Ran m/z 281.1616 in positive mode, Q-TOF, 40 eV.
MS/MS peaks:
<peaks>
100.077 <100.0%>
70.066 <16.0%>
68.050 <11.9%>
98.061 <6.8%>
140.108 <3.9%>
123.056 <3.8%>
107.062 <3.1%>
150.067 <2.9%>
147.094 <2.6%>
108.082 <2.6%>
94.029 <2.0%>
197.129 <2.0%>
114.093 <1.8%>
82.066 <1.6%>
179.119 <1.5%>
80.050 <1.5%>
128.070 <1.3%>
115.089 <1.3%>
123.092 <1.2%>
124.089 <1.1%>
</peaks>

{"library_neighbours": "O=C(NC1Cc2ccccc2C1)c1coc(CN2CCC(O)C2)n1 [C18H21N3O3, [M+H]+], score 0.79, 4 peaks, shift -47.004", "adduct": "[M+H]+", "candidate_formulas": "C13H20N4O3 (+2.8 ppm), C8H21ClN8O (+5.8 ppm), C12H24O7 (+7.6 ppm); 12 CHNOPSFCl formulas within 10 ppm", "formula": "C13H20N4O3", "precursor_ion": "C13H21N4O3+", "rdbe": "6", "groups": "amide; methoxy; secondary amine; pyrrolidine", "smiles": "COC1CC(c2nc(C)no2)N(C(=O)CNC2CC2)C1", "name": "2-(cyclopropylamino)-1-[(2R,4S)-4-methoxy-2-(3-methyl-1,2,4-oxadiazol-5-yl)pyrrolidin-1-yl]ethan-1-one"}
